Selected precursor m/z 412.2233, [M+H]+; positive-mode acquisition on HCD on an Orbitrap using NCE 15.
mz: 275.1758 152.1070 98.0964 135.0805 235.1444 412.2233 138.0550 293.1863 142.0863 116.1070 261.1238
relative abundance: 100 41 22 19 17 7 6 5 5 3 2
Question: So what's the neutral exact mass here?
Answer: 411.2158
Question: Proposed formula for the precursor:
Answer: C23H30N3O4+
Question: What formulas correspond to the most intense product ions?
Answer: 293.1863 C16H25N2O3+, 275.1758 C16H23N2O2+, 235.1444 C13H19N2O2+, 152.1070 C9H14NO+, 142.0863 C7H12NO2+, 138.0550 C7H8NO2+, 135.0805 C9H11O+, 98.0964 C6H12N+
Question: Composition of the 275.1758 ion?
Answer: C16H23N2O2+
Question: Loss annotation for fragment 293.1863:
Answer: C7H5NO
Question: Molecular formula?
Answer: C23H29N3O4
Question: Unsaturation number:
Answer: 11
Question: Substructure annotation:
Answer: methoxy; urea; carbamate; benzene ring
Question: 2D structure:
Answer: COc1ccc(CCNC(=O)NC2CCCC(OC(=O)Nc3ccccc3)C2)cc1
